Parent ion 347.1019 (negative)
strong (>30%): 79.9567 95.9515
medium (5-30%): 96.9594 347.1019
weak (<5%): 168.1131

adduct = [M-H]-
formula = C12H20N4O6S
precursor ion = C12H19N4O6S-
smiles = O=C(NC1CCNCC1)C1CCC2CN1C(=O)N2OS(=O)(=O)O
name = Relebactam
instrument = Orbitrap ID-X
collision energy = 45% (normalized)
